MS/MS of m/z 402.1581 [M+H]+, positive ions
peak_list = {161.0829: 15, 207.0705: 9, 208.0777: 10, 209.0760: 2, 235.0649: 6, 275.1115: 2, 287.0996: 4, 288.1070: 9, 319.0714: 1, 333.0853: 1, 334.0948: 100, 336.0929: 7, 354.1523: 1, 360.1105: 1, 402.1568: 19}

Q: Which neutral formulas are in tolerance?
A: C21H24ClN3O3 (+0.5 ppm), C17H22F3N5OS (+2.8 ppm), C14H26F2N3O6P (-4.7 ppm), C14H27NO12 (-6.2 ppm); 120 CHNOPSFCl formulas within 10 ppm
Q: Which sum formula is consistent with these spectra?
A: C17H22F3N5OS
Q: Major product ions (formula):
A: 334.0948 C12H15F3N5OS+; 288.1070 C11H13F3N5O+; 235.0649 C10H11N4OS+; 207.0705 C9H11N4S+
Q: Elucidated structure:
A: CSc1nc2nc(C)c(CC(=O)N(CC(F)(F)F)C(C)C3CC3)c(C)n2n1
Q: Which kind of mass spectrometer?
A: Bruker timsTOF Pro 2
Q: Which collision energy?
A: 40 eV
Q: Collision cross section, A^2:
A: 192.0
